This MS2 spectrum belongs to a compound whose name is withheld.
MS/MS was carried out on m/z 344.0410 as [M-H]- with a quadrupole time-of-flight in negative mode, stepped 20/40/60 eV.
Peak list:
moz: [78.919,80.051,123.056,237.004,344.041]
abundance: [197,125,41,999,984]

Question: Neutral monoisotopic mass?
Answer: 345.0477
Question: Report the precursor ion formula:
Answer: C16H15BrN3O-
Question: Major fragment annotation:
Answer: 237.004 C10H10BrN2-, 123.056 C6H7N2O-, 80.051 C5H6N-, 78.919 Br-
Question: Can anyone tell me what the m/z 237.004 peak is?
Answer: C10H10BrN2-
Question: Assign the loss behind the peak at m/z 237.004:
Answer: C6H5NO
Question: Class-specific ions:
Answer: 78.919 = bromide
Question: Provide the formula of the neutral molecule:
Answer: C16H16BrN3O
Question: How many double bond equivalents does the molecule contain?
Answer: 10
Question: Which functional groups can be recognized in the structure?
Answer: amide, benzene ring, indole, aryl bromide
Question: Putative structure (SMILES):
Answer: Cc1[nH]ccc1C(=O)NCCc1c[nH]c2ccc(Br)cc12
